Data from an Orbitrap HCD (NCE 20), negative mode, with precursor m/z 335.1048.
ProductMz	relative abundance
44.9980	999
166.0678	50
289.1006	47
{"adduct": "[M+HCOO]-", "neutral_mass": "290.1067", "candidate_formulas": "C15H15FN2O3 (-0.3 ppm), C12H19ClF4O (+1.9 ppm), C8H21ClFN4O2P (-3.0 ppm), C9H21Cl2FN4O (-3.6 ppm); 20 CHNOPSFCl formulas within 5 ppm", "formula": "C15H15FN2O3", "fragments": "289.1006 C15H14FN2O3-, 166.0678 C9H9FNO-"}
